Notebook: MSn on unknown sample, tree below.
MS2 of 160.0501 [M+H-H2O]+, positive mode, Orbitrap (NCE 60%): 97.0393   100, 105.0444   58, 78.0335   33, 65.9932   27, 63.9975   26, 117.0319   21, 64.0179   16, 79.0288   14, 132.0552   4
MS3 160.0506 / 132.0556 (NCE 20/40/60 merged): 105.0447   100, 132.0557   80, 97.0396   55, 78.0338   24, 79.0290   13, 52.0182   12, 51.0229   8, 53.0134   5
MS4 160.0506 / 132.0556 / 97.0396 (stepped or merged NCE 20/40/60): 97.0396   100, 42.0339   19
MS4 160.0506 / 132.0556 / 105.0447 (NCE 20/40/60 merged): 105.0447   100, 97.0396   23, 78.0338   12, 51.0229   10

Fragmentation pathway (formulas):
C8H6N3O+, minus CO gives C7H6N3+, minus CHN gives C6H5N2+
Formula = C8H7N3O2
Smiles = Cc1nn2cccnc2c1C(=O)O
